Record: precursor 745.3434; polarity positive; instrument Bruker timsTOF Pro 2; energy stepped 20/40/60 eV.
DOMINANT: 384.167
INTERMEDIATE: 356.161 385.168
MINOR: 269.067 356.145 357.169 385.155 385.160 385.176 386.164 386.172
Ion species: [2M+Na]+
Determine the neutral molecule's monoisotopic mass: 361.1763
Which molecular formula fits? C18H19N9
Give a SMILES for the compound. CC1(C)Cc2c(cnn2-c2ccccn2)CN(c2nccn3nnnc23)C1
